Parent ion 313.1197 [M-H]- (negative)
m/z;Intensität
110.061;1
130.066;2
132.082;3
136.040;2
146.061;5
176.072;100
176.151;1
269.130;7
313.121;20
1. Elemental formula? C17H18N2O4
2. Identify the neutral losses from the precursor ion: CO2 (carbon dioxide) to 269.130
3. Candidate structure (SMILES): Cc1noc(C)c1CC(=O)N1CC(CC(=O)O)c2ccccc21
4. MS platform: Bruker timsTOF Pro 2
5. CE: 20 eV
6. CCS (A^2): 175.8
